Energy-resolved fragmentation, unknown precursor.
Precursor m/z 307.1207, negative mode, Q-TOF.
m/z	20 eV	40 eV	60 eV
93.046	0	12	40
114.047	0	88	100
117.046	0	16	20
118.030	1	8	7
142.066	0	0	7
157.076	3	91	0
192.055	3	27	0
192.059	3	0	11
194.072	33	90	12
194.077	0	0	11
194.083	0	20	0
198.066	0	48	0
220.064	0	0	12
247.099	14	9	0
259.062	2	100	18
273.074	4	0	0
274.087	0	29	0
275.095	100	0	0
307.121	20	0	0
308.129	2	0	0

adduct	[M-H]-
fragments	275.095 C16H11N4O-; 274.087 C16H10N4O-; 259.062 C15H7N4O-; 247.099 C15H11N4-; 198.066 C11H8N3O-; 194.072 C12H8N3-; 157.076 C10H9N2-; 93.046 C5H5N2-
formula	C17H16N4O2
smiles	COc1ccccc1-c1nn(C)cc1C(=O)Nc1ccncc1
